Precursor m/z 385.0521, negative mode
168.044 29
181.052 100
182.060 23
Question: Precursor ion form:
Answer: [M+Cl]-
Question: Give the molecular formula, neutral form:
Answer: C20H15ClN2O2
Question: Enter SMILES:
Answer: Cc1cc(Cl)ccc1NC(=O)CN1C(=O)c2cccc3cccc1c23
Question: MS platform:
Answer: Orbitrap ID-X
Question: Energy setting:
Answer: 60% (normalized)
